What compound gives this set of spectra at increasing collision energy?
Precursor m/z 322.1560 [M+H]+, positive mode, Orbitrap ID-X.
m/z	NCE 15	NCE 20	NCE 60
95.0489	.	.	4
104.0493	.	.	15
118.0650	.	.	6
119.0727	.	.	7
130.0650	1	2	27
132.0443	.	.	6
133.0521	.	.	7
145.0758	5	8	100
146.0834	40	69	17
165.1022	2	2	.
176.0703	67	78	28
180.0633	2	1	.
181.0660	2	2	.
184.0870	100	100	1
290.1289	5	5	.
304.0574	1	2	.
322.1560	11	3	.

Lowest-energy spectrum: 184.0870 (C11H10N3+) on top. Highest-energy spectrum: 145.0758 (C9H9N2+) on top.
Q: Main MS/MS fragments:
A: 184.0870 C11H10N3+; 176.0703 C10H10NO2+; 146.0834 C9H10N2+; 145.0758 C9H9N2+; 130.0650 C9H8N+; 104.0493 C7H6N+
Q: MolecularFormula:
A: C19H19N3O2
Q: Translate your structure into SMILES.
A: c1(OC)ccc(C(C#N)N2CCC(c3ccccc3)=N2)cc1OC
